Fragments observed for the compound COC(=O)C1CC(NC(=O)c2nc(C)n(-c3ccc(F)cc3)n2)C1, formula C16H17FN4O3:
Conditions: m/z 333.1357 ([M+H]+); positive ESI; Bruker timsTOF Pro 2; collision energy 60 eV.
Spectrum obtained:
HIGH: m/z 83.0294, 95.0292 [C6H4F+], 135.0361, 204.0574 [C10H7FN3O+]
MID: m/z 107.0301
LOW: m/z 108.0259, 109.0282 [C6H5O2+], 109.0347, 113.0606 [C6H9O2+], 121.0458, 123.0365, 136.0329, 163.0301, 225.0702
CCS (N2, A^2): 187.5
